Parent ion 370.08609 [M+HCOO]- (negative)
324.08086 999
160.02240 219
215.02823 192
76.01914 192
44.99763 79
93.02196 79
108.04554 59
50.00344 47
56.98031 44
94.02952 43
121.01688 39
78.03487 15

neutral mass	325.0885
formula	C17H15N3O2S
fragments	324.08086 C17H14N3O2S-; 215.02823 C11H7N2OS-; 160.02240 C9H6NS-; 93.02196 C5H3NO-; 76.01914 C5H2N-
smiles	COc1ccc(C(=O)NCc2ccnc(-c3cccs3)c2)cn1
instrument	Orbitrap ID-X, MSn scans merged into one pseudo-MS2
collision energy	stepped or merged NCE 15/20/40/60
